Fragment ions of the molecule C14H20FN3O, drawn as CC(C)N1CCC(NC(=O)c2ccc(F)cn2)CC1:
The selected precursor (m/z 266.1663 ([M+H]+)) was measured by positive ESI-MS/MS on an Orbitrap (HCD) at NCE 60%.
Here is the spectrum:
41.0385  5; 42.0337  15; 43.0541  4; 55.0540  51; 56.0492  85; 58.0649  5; 67.0539  15; 69.0696  4; 70.0648  5; 72.0804  8; 82.0648  9; 84.0804  100; 114.0347  15; 123.0350  11; 126.1274  47; 142.0296  20
